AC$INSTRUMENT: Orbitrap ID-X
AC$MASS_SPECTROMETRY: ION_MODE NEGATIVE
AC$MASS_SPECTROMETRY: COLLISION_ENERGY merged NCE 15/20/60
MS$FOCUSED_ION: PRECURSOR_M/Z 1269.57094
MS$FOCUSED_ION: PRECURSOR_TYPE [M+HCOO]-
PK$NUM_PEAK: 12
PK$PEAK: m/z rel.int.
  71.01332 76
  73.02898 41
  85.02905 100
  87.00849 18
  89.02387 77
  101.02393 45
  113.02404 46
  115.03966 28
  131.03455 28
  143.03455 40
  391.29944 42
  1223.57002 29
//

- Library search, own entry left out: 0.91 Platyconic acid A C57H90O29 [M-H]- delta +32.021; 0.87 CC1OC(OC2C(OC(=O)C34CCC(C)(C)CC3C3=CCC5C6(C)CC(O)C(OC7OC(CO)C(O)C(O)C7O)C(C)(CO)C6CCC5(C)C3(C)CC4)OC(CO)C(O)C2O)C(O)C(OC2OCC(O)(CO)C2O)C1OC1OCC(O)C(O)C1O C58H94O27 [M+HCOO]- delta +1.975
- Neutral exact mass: 1224.5775
- Proposed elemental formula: C57H92O28
- What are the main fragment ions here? 89.02387 C3H5O3-; 85.02905 C4H5O2-; 71.01332 C3H3O2-
- Which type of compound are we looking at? Terpene glycosides
- Best-matching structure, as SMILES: CC1OC(OC2C(OC(=O)C34CCC(C)(C)CC3C3=CCC5C6(C)CC(O)C(OC7OC(CO)C(O)C(O)C7O)C(CO)(CO)C6CCC5(C)C3(C)CC4O)OCC(O)C2O)C(O)C(O)C1OC1OCC(O)C(OC2OCC(O)(CO)C2O)C1O
- What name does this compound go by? Platycodin D
- Anyone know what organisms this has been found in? Platycodon grandiflorus
